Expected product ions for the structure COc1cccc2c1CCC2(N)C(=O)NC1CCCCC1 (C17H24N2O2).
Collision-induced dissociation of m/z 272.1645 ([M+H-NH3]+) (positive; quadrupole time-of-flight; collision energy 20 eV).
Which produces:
strong (>30%): 145.066 [C10H9O+] 147.081 [C10H11O+] 173.060 [C11H9O2+] 190.087 [C11H12NO2+] 272.165 [C17H22NO2+]
medium (5-30%): 91.063 162.091 [C10H12NO+] 244.169 [C16H22NO+]
weak (<5%): 83.086 [C6H11+] 100.114 [C6H14N+] 175.077 [C11H11O2+]
Collision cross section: 175.3
